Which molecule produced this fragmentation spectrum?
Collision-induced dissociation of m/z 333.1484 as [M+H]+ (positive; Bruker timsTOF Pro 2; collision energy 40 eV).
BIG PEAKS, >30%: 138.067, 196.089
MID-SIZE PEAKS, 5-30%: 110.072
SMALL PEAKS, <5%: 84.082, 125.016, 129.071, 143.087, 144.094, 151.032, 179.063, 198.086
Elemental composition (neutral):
C17H21ClN4O
Can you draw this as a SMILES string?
C1CC(c2cccc(Cl)c2)CCN1C(=O)Nc1cc(C)n(C)n1
